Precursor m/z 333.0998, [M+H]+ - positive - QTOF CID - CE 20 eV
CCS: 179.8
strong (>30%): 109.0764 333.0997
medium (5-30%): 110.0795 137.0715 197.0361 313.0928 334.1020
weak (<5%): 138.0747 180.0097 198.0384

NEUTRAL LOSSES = FH (hydrogen fluoride) to 313.0928
FORMULA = C13H15F3N4OS
SMILES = C(C(=O)NC(c1nc(C)cs1)C(F)(F)F)c1cnn(C)c1C
